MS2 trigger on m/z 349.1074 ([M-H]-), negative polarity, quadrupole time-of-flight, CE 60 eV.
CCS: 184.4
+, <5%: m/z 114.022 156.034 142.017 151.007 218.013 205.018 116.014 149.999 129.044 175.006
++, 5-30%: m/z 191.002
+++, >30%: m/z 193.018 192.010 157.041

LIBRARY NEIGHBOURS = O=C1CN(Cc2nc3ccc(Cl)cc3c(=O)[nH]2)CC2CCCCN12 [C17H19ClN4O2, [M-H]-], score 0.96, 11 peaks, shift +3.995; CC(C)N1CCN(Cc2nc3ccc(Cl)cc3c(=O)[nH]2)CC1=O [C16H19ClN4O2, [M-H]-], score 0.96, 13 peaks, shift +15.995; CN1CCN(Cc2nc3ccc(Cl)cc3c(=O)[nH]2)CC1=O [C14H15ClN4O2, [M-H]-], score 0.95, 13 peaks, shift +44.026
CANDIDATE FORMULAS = C16H19ClN4O3 (+0.3 ppm), C11H16F2N6O5 (-1.0 ppm), C16H21F3O3S (-4.8 ppm); 99 CHNOPSFCl formulas within 10 ppm
FORMULA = C16H19ClN4O3
FRAGMENTS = 193.018 C9H6ClN2O-; 191.002 C9H4ClN2O-; 157.041 C9H5N2O-; 151.007 C7H4ClN2-; 114.022 C7H2N2-
SMILES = COCCN1CCN(Cc2nc3ccc(Cl)cc3c(=O)[nH]2)CC1=O
